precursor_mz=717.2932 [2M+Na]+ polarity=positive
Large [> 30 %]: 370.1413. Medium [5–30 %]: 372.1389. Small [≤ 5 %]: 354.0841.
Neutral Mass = 347.1515
Formula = C14H25N3O5S
Precursor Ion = C28H50N6NaO10S2+
Rdbe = 4
Instrument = Bruker timsTOF Pro 2
Collision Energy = stepped 20/40/60 eV
Ccs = 256.0
